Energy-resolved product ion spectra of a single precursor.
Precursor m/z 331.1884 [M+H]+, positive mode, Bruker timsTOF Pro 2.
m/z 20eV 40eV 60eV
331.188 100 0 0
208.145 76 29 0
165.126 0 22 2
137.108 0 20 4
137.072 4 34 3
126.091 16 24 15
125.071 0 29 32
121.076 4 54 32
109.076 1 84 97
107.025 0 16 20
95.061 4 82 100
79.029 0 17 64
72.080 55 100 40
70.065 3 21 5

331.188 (C16H23N6O2+) rules the low-energy spectrum, and 95.061 (C5H7N2+) rules the high-energy one.
Q: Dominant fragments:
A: 208.145 C11H18N3O+; 137.108 C8H13N2+; 137.072 C7H9N2O+; 126.091 C7H12NO+; 125.071 C6H9N2O+; 121.076 C7H9N2+; 109.076 C6H9N2+; 107.025 C5H3N2O+
Q: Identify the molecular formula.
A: C16H22N6O2
Q: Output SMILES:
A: CCN1CCOC(CNC(=O)c2cnccn2)C1c1cnn(C)c1
Q: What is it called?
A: N-{[(2S,3S)-4-ethyl-3-(1-methyl-1H-pyrazol-4-yl)morpholin-2-yl]methyl}pyrazine-2-carboxamide
